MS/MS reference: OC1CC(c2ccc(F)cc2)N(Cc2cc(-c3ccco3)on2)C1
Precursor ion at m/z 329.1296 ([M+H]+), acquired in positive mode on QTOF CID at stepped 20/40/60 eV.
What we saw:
Mass, Relative, assignment
95.0134, 48.6, 
109.0453, 68.4, C7H6F+
133.0458, 20.7, C9H6F+
135.0603, 17.3, C9H8F+
146.0533, 24.1, C10H7F+
147.0604, 16.9, C10H8F+
162.0723, 62.4, C10H9FN+
163.0795, 70.1, C10H10FN+
176.0879, 16.7, C11H11FN+
194.0981, 22.6, C11H13FNO+
311.1202, 100.0, C18H16FN2O2+
329.1310, 80.0, C18H18FN2O3+
